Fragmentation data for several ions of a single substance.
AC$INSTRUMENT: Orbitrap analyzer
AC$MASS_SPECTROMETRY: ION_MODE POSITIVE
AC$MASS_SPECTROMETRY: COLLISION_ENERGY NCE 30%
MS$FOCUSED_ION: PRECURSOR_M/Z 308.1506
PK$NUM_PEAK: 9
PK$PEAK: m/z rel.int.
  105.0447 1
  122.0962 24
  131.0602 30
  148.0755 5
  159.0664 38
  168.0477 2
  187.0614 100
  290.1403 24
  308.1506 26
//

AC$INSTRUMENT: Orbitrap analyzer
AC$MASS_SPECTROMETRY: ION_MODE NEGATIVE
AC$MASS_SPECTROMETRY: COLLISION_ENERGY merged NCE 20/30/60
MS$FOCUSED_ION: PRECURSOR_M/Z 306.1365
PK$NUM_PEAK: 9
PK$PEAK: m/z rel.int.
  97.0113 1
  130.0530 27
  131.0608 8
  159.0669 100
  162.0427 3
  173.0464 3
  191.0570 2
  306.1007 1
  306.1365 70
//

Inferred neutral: 307.1433 from 308.1506 as [M+H]+; 307.1438 from 306.1365 as [M-H]-
Provide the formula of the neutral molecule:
C17H17N5O
Assign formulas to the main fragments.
from the [M+H]+ precursor, 290.1403 C17H16N5+; 187.0614 C9H7N4O+; 159.0664 C8H7N4+; 148.0755 C9H10NO+; 122.0962 C8H12N+
What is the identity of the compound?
N~1~-(3,5-DIMETHYLPHENYL)-2-[3-(2-PYRIDYL)-1H-1,2,4-TRIAZOL-5-YL]ACETAMIDE
Which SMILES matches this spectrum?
c1(NC(=O)Cc2nc(-c3ccccn3)n[nH]2)cc(C)cc(C)c1
